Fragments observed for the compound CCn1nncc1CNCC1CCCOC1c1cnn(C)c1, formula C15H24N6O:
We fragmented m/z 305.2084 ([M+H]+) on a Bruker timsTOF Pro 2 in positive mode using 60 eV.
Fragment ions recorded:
>30% | 137.0715 [C7H9N2O+], 95.0612 [C5H7N2+], 70.0402 [C2H4N3+]
5-30% | 121.0761 [C7H9N2+], 111.0792 [C7H11O+], 110.0714 [C5H8N3+], 98.0715 [C4H8N3+], 94.0655 [C6H8N+], 82.0403 [C3H4N3+], 80.0496 [C5H6N+]
Ion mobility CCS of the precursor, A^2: 170.0
